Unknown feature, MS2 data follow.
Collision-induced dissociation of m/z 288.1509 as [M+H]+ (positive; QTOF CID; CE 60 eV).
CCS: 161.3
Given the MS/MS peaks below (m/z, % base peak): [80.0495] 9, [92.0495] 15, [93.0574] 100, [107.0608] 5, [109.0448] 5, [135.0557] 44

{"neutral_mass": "287.1434", "formula": "C16H18FN3O", "rdbe": "9", "smiles": "c1(CCCNC(=O)NCc2cccnc2)cccc(F)c1"}
